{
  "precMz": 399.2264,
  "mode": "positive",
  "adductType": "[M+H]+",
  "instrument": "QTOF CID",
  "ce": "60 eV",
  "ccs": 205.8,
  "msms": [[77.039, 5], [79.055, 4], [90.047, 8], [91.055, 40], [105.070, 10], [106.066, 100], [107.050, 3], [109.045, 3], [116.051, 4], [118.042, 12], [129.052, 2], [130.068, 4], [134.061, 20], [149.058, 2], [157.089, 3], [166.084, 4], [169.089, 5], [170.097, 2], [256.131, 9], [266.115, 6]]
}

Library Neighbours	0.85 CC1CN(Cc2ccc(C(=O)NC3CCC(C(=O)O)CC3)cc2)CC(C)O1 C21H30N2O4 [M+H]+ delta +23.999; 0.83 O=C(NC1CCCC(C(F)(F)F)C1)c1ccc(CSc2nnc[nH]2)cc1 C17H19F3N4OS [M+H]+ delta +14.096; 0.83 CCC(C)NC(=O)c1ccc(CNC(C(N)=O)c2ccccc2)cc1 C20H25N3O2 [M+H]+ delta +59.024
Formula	C21H29F3N2O2
Diagnostic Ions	91.055 = benzyl/tropylium; 77.039 = phenyl
Groups	amide; tertiary amine; benzene ring; morpholine; trifluoromethyl
Smiles	CC1CN(Cc2ccc(C(=O)NC3CCCCC3C(F)(F)F)cc2)CC(C)O1
